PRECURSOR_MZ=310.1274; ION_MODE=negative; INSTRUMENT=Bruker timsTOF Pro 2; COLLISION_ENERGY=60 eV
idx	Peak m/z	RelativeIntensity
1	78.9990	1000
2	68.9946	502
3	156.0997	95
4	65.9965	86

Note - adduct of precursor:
[M-H]-
Uncharged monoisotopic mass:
311.1344
Which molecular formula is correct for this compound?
C13H20F3NO4
Assign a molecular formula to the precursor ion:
C13H19F3NO4-
Peak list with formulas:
156.0997 C6H13F3N-; 68.9946 CF3-; 65.9965 C3NO-
Identify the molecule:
3-{1-[2-(2,2,2-trifluoroethoxy)propanoyl]piperidin-3-yl}propanoic acid
Connectivity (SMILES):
C(=O)(C(C)OCC(F)(F)F)N1CCCC(CCC(=O)O)C1
